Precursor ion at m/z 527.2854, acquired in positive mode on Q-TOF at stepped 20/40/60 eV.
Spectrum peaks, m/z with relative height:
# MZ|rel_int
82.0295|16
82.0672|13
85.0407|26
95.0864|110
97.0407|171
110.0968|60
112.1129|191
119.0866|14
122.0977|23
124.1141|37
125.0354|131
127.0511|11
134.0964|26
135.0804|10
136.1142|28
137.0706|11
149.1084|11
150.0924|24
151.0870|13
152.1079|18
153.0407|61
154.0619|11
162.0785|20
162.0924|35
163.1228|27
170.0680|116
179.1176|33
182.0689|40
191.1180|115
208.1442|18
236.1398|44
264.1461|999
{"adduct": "[2M+H]+", "formula": "C12H17N5O2", "precursor_ion": "C24H35N10O4+", "smiles": "NC(=O)Cn1cc(C(=O)NCC2(C3CC3)CC2)nn1"}
